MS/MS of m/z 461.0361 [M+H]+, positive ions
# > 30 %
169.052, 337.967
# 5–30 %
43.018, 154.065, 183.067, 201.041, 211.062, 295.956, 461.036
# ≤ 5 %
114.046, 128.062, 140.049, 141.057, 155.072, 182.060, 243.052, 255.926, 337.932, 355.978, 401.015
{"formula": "C20H17IN2O3", "fragments": "337.967 C13H9INO2+; 295.956 C11H7INO+; 211.062 C13H9NO2+; 183.067 C12H9NO+; 169.052 C11H7NO+", "rdbe": "13", "groups": "lactam, methoxy, aniline nitrogen, benzene ring, furan", "smiles": "c1cc(I)cc2c1NC(c1ccc(C)o1)N(c1ccc(OC)cc1)C2=O", "instrument": "Orbitrap ID-X, MSn scans merged into one pseudo-MS2", "collision_energy": "merged NCE 20/30/40/60"}
